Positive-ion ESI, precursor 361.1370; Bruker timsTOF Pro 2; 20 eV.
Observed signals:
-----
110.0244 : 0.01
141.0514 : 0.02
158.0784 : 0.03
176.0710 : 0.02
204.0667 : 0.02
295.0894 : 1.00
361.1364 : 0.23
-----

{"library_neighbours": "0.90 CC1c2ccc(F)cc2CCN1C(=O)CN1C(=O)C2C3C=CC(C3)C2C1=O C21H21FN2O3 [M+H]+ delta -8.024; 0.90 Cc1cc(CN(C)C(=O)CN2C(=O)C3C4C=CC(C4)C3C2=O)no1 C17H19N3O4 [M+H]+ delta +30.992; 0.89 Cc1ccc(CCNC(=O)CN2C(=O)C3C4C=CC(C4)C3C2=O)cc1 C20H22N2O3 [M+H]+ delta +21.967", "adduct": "[M+H]+", "formula": "C19H18F2N2O3", "fragments": "295.0894 C14H13F2N2O3+", "smiles": "O=C(CN1C(=O)C2C3C=CC(C3)C2C1=O)NCCc1c(F)cccc1F"}
